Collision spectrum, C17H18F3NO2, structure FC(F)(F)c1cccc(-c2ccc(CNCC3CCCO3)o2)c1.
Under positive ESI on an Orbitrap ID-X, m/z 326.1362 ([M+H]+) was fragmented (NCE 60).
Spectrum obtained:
mz & rel. int. \\
225.0523 & 100 \\
177.0510 & 60 \\
128.0618 & 24 \\
173.0208 & 8 \\
197.0572 & 3 \\
205.0461 & 3 \\
